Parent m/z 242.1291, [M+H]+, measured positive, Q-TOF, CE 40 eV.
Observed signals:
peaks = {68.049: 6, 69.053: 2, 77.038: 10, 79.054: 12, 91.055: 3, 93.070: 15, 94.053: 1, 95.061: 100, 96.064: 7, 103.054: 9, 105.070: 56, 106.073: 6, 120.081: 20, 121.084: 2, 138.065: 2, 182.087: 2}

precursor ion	C14H16N3O+
fragments	120.081 C8H10N+; 105.070 C8H9+; 103.054 C8H7+; 95.061 C5H7N2+; 93.070 C7H9+; 91.055 C7H7+; 79.054 C6H7+; 77.038 C6H5+
formula	C14H15N3O
groups	amide, benzene ring
name	5-methyl-N-[(3-methylphenyl)methyl]pyrazine-2-carboxamide
smiles	Cc1cccc(CNC(=O)c2cnc(C)cn2)c1
